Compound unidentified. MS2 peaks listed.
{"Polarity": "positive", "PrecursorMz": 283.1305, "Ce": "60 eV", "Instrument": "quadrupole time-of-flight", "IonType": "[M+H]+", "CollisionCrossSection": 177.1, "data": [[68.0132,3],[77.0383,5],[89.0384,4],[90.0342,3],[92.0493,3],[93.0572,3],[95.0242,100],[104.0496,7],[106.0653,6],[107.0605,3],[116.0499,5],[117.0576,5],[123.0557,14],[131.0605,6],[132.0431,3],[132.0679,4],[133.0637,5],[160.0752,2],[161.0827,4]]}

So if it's [M+H]+, the molecule itself is 283.1305 - 1.0073 = 282.1232 Da.
Within 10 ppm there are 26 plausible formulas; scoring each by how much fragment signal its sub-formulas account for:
C14H14N6O +1.1 ppm, 97%
C11H15FN6O2 -2.9 ppm, 99%
C12H19N4O2P -4.7 ppm, 97%
C13H19ClN4O -5.4 ppm, 97%
C13H18N2O5 +5.9 ppm, 90%
Candidate C14H14N6O preferred (+1.1 ppm, RDBE 11); candidates such as C11H15FN6O2 achieve the same coverage only with more heteroatom kinds.
Main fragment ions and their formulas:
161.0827 C8H9N4+, loss of C6H6N2O
123.0557 C6H7N2O+, loss of C8H8N4
104.0496 C7H6N+, loss of C7H9N5O
95.0242 C4H3N2O+, loss of C10H12N4
77.0383 C6H5+, loss of C8H10N6O; phenyl
Substructures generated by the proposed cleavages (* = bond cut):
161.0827 *Nc1ccc(-n2ccnn2)cc1
123.0557 *C(=O)c1cnn(CC)c1
95.0242 *C(=O)c1cnn(*)c1
77.0383 *c1ccc(*)cc1
Name: 1-ethyl-N-[4-(1H-1,2,3-triazol-1-yl)phenyl]-1H-pyrazole-4-carboxamide; Formula: C14H14N6O; SMILES: n1nccn1-c1ccc(NC(=O)c2cnn(CC)c2)cc1
